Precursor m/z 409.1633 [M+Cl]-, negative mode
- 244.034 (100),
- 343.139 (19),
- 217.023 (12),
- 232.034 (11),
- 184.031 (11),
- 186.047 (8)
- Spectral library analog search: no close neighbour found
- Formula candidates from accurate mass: C20H27FN4S (-0.4 ppm), C18H29F2N2O2P (+1.1 ppm), C17H28F2N4OS (-3.4 ppm), C19H26N4O4 (-4.0 ppm); 33 CHNOPSFCl formulas within 5 ppm
- What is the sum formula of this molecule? C20H27FN4S
- Fragmentation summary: 343.139 C18H20FN4S-, 186.047 C10H5FN3-
- What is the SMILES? CCN(CC)CCCC(C)Nc1c(C#N)c(SC)nc2ccc(F)cc12
- Instrument: Orbitrap ID-X
- Which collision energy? NCE 60
